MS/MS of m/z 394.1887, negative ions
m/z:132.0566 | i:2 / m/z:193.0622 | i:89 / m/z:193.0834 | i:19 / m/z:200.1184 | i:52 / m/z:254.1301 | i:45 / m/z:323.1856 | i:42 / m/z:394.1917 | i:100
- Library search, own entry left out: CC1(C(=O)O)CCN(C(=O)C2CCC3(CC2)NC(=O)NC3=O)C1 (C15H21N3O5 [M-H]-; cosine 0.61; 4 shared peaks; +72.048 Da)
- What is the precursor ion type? [M-H]-
- Formula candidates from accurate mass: C14H30F4N3O3P (-0.3 ppm), C21H25N5O3 (+0.6 ppm), C21H28ClF2N3 (+5.0 ppm), C22H23F2N5 (+9.7 ppm); 62 CHNOPSFCl formulas within 10 ppm
- Anyone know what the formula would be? C21H25N5O3
- What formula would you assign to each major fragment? 323.1856 C19H23N4O-; 254.1301 C15H16N3O-; 200.1184 C12H14N3-; 193.0622 C9H9N2O3-
- Any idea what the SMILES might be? Cc1cc(C)cc(-n2nc(NC(=O)C3CCC4(CC3)NC(=O)NC4=O)cc2C)c1
- Instrument: Bruker timsTOF Pro 2
- Collision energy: 40 eV
- Collision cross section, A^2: 233.2
